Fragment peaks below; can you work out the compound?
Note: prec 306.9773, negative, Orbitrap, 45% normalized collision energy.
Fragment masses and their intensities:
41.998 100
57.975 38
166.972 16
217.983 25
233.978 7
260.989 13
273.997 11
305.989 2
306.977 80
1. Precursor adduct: [M-H]-
2. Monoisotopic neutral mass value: 307.9845
3. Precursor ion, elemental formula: C13H8ClN2OS2-
4. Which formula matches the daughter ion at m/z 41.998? CNO-
5. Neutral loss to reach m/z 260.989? CH2S
6. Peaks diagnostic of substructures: 41.998 = cyanate
7. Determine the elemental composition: C13H9ClN2OS2
8. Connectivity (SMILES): CSc1nc2scc(-c3ccc(Cl)cc3)c2c(=O)[nH]1
